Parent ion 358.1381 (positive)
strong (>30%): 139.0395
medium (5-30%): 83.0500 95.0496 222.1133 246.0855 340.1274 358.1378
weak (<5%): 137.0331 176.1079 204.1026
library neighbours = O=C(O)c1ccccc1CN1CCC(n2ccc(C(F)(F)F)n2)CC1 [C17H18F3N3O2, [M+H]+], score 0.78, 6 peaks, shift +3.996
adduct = [M+H]+
candidate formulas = C9H18F3N9OS (+0.3 ppm), C16H18F3N3O3 (+2.2 ppm), C11H25ClN5O4P (-6.8 ppm), C15H20FN3O6 (-7.8 ppm), C16H24ClN3O2S (+8.5 ppm); 76 CHNOPSFCl formulas within 10 ppm
formula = C16H18F3N3O3
fragments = 340.1274 C16H17F3N3O2+; 246.0855 C10H11F3N3O+; 222.1133 C12H16NO3+; 139.0395 C7H7O3+; 95.0496 C6H7O+; 83.0500 C5H7O+
smiles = Cc1cc(CO)oc1C(=O)N1CCC(n2ccc(C(F)(F)F)n2)CC1
name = (4-methyl-5-{4-[3-(trifluoromethyl)-1H-pyrazol-1-yl]piperidine-1-carbonyl}furan-2-yl)methanol
instrument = Bruker timsTOF Pro 2
collision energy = stepped 20/40/60 eV
ccs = 173.0
